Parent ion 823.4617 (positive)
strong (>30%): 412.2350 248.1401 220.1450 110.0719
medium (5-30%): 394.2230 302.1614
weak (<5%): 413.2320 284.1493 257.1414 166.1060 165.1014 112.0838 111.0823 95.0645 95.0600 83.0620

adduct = [2M+H]+
formula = C22H29N5O3
precursor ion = C44H59N10O6+
fragments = 412.2350 C22H30N5O3+; 302.1614 C15H20N5O2+; 248.1401 C13H18N3O2+; 220.1450 C12H18N3O+; 110.0719 C5H8N3+
diagnostic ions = 110.0719 = histidine immonium
smiles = n1c[nH]cc1CC(NC(=O)C1CCCCC1)C(=O)NCc1cccc(C(=O)NC)c1
instrument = Bruker timsTOF Pro 2
collision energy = 60 eV
ccs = 287.5
